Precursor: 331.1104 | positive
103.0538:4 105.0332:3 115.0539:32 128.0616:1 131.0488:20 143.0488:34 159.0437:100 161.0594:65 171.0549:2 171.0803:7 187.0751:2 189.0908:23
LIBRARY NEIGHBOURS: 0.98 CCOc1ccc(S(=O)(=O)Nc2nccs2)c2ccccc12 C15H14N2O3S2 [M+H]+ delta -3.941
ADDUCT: [M+H]+
NEUTRAL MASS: 330.1038
CANDIDATE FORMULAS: C14H22ClF3OS (-0.2 ppm), C17H18N2O3S (-2.1 ppm), C9H17ClF2N6O3 (+3.8 ppm), C10H18N8OS2 (-4.2 ppm), C17H15FN2O4 (+4.7 ppm); 38 CHNOPSFCl formulas within 5 ppm
FORMULA: C17H18N2O3S
SMILES: c1ccc2c(S(=O)(=O)n3ccnc3CC)ccc(OCC)c2c1
INSTRUMENT: Orbitrap ID-X
COLLISION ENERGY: NCE 60%
